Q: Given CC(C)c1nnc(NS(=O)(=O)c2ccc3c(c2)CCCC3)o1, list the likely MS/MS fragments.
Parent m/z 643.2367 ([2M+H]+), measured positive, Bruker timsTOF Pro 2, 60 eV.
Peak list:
High (30-100%): 131.086
Mid (5-30%): 91.055 159.093 322.122
Low (0-5%): 116.062 129.073
